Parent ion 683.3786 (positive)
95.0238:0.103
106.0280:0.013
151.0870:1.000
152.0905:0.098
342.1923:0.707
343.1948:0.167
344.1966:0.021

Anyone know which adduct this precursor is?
[2M+H]+
Identify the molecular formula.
C18H23N5O2
Label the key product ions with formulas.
342.1923 C18H24N5O2+, 151.0870 C8H11N2O+, 95.0238 C4H3N2O+
Candidate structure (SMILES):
CC(C)Cn1cc(C(=O)N2CCN(C(=O)c3cccnc3)CC2)cn1
Instrument:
Bruker timsTOF Pro 2
Which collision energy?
stepped 20/40/60 eV
CCS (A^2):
260.7
